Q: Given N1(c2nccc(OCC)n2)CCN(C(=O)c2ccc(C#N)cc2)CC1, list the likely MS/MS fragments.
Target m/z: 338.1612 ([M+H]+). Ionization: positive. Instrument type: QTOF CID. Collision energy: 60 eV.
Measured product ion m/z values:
Large:
102.0348 [C7H4N+] 130.0296 [C8H4NO+]
Medium:
75.0244 [C6H3+] 130.0410 [C7H4N3+]
Small:
74.0170 [C6H2+] 95.0251 [C4H3N2O+] 120.0456 [C7H6NO+]
Ion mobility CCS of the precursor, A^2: 186.2
